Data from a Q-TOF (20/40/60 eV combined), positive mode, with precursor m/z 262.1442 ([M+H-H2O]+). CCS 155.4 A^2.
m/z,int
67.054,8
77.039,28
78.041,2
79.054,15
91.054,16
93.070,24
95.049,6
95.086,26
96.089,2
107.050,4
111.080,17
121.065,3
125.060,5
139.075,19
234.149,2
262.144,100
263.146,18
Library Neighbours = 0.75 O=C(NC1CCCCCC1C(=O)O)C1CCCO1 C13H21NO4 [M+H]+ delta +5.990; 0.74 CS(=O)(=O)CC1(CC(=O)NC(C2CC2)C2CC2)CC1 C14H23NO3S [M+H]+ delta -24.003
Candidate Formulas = C15H21NO4 (+1.5 ppm), C12H22FNO5 (-2.6 ppm), C10H22ClN5O2 (+4.6 ppm), C13H26FNS2 (-5.7 ppm), C16H22FNS (+6.4 ppm); 13 CHNOPSFCl formulas within 10 ppm
Formula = C15H21NO4
Fragments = 139.075 C8H11O2+, 111.080 C7H11O+, 95.086 C7H11+, 93.070 C7H9+, 91.054 C7H7+, 79.054 C6H7+, 77.039 C6H5+, 67.054 C5H7+
Smiles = C1C2CCC(CC1C(=O)NC1CC3CC3(C(=O)O)C1)O2
Name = (1RS,3RS,5RS)-3-[(1R,3R,5S)-8-oxabicyclo[3.2.1]octane-3-amido]bicyclo[3.1.0]hexane-1-carboxylic acid
